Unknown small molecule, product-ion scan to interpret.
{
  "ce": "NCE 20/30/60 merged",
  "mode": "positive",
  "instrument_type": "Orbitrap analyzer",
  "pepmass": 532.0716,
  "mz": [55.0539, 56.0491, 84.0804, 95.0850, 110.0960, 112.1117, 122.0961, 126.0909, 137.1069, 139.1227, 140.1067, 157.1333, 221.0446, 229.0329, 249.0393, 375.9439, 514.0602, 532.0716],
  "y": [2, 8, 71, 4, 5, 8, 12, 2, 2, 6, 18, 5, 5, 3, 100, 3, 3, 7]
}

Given [M+H]+, one obtains M = 532.0716 - 1.0073 = 531.0643 Da.
The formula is C21H21F3IN3O2 (+2.4 ppm, RDBE 11).
How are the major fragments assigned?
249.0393 C13H6F3NO+, loss of C8H16IN2O
140.1067 C8H14NO+, loss of C13H8F3IN2O
139.1227 C8H15N2+, loss of C13H7F3INO2
122.0961 C8H12N+, loss of C13H10F3IN2O2
112.1117 C7H14N+, loss of C14H8F3IN2O2
84.0804 C5H10N+, loss of C16H12F3IN2O2; tetrahydropyridinium (piperidine type)
56.0491 C3H6N+, loss of C18H16F3IN2O2
Which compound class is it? Benzoic acids and derivatives
Best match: Cobimetinib (C21H21F3IN3O2), SMILES O=C(c1ccc(F)c(F)c1Nc1ccc(I)cc1F)N1CC(O)(C2CCCCN2)C1
